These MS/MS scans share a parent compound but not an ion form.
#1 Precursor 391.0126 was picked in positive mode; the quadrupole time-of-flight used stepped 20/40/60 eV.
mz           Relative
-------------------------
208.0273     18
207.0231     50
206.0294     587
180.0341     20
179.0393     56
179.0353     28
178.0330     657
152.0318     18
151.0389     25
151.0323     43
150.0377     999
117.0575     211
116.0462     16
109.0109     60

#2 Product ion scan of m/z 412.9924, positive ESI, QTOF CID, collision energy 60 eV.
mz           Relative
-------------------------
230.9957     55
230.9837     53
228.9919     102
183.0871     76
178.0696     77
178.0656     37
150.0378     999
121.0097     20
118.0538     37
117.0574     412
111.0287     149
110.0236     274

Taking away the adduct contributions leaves 390.0053 from 391.0126 as [M+H]+; 390.0032 from 412.9924 as [M+Na]+.
Formula	C17H15BrN2O2S
Fragments	from the [M+H]+ precursor, 206.0294 C10H8NO2S+, 178.0330 C9H8NOS+, 150.0377 C8H8NS+, 117.0575 C8H7N+, 109.0109 C6H5S+
Name	N-(2-bromo-4-methylphenyl)-2-(3-oxo-3,4-dihydro-2H-1,4-benzothiazin-4-yl)acetamide
Smiles	Cc1ccc(NC(=O)CN2C(=O)CSc3ccccc32)c(Br)c1
